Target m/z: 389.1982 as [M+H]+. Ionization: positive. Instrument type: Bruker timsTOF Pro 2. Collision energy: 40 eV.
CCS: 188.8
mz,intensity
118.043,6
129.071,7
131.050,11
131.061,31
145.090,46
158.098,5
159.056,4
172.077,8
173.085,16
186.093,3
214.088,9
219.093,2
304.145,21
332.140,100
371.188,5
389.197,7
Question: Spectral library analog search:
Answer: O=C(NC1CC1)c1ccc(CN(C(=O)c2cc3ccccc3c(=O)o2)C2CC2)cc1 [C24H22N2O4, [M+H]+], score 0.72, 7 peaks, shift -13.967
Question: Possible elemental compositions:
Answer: C11H27F2N8O3P (-0.7 ppm), C23H24N4O2 (+2.6 ppm), C16H31ClF2N2O4 (-8.0 ppm), C18H35Cl2FO3 (-9.8 ppm); 89 CHNOPSFCl formulas within 10 ppm
Question: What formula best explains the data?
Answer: C23H24N4O2
Question: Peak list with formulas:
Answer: 332.140 C20H18N3O2+; 304.145 C19H18N3O+; 145.090 C10H11N+; 131.061 C8H7N2+; 131.050 C9H7O+
Question: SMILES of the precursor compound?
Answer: O=C(NC1CC1)c1ccc(CN(C(=O)Cn2cnc3ccccc32)C2CC2)cc1
